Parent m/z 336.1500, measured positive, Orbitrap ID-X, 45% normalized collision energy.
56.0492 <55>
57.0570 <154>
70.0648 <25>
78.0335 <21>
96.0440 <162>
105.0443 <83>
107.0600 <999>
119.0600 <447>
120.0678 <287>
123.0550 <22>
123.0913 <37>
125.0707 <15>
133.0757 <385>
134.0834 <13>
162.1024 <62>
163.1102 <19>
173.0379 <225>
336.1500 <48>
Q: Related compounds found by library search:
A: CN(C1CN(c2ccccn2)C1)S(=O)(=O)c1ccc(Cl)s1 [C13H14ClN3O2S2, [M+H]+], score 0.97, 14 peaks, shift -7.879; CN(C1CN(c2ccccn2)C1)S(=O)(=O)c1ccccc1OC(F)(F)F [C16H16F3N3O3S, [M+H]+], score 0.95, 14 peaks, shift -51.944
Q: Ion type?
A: [M+H]+
Q: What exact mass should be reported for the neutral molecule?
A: 335.1416
Q: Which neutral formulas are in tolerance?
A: C16H27Cl2NO2 (+2.5 ppm), C13H15F2N9 (+2.6 ppm), C15H21N5O2S (+3.4 ppm), C22H22ClN (-4.0 ppm); 22 CHNOPSFCl formulas within 5 ppm
Q: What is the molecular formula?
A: C15H21N5O2S
Q: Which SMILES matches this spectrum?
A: Cc1nn(C)c(C)c1S(=O)(=O)N(C)C1CN(c2ccccn2)C1
